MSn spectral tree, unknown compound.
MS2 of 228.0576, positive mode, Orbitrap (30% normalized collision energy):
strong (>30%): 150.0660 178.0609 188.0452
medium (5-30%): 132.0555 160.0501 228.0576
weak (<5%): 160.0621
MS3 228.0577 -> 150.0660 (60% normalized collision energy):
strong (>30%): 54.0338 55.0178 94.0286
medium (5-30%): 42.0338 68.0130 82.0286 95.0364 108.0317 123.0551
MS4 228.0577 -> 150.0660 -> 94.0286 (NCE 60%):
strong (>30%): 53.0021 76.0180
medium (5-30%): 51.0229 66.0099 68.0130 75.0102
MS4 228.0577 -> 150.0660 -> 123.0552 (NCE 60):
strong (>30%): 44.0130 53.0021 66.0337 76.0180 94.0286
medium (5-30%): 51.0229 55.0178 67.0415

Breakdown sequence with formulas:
C9H8F2N3O2+ -(C2F2O)-> C7H8N3O+ -(C2H4N2)-> C5H4NO+
C9H8F2N3O2+ -(C2F2O)-> C7H8N3O+ -(CHN)-> C6H7N2O+
In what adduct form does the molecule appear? [M+H]+
Give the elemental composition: C9H7F2N3O2
Structure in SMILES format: n1cc2nc(C(F)F)c(C(=O)O)cc2n1C
